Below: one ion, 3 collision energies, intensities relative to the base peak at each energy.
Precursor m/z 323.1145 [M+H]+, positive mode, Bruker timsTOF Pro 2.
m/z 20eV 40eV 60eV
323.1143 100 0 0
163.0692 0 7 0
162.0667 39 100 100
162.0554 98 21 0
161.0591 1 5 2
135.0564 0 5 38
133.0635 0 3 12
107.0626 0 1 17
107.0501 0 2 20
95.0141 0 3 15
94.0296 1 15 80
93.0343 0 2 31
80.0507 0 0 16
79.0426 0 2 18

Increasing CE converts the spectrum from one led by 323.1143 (C17H15N4O3+) to one led by 162.0667 (C8H8N3O+).
{"fragments": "162.0667 C8H8N3O+; 162.0554 C9H8NO2+; 107.0501 C7H7O+; 95.0141 C5H3O2+; 94.0296 C5H4NO+; 93.0343 C6H5O+; 80.0507 C5H6N+; 79.0426 C5H5N+", "formula": "C17H14N4O3", "smiles": "O(Cc1nc(-c2ccco2)oc1C)c1cccc(-n2cncn2)c1"}
